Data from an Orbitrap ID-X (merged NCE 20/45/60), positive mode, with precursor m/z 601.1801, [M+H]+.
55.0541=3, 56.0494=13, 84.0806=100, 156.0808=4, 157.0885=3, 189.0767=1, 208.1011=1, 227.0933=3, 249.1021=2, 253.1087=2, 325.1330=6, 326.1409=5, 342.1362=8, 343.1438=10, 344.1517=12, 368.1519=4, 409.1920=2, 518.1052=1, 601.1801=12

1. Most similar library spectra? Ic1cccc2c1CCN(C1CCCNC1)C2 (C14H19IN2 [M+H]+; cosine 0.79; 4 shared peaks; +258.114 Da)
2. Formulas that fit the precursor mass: C33H26F6O4 (-1.2 ppm), C21H34Cl2N6O10 (+2.5 ppm), C22H32ClF3N6O6S (-2.7 ppm), C31H29ClN6O3S (+3.0 ppm), C30H39Cl2FO3S2 (+4.4 ppm); 440 CHNOPSFCl formulas within 5 ppm
3. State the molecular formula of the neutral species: C31H29ClN6O3S
4. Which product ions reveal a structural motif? 84.0806 = tetrahydropyridinium (piperidine type)
5. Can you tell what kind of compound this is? Pyrimidines and pyrimidine derivatives
6. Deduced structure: Cc1ccc2c(NS(=O)(=O)c3ccccc3Cl)cccc2c1Oc1ncccc1-c1ccnc(NC2CCCNC2)n1
7. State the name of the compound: Kira8
